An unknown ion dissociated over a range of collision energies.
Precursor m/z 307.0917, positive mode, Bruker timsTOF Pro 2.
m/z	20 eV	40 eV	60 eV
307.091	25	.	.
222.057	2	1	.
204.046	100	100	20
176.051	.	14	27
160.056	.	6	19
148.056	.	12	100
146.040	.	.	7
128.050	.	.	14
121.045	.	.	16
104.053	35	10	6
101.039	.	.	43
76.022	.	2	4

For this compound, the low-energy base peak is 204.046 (C11H7FNO2+) and the high-energy base peak is 148.056 (C9H7FN+).
adduct	[M+H]+
fragments	204.046 C11H7FNO2+; 176.051 C10H7FNO+; 160.056 C10H7FN+; 148.056 C9H7FN+; 128.050 C9H6N+; 104.053 C4H10NS+
formula	C15H15FN2O2S
smiles	Cc1cc(F)cc2c(=O)c(C(=O)N3CCSCC3)c[nH]c12
name	6-fluoro-8-methyl-3-(thiomorpholine-4-carbonyl)-1,4-dihydroquinolin-4-one
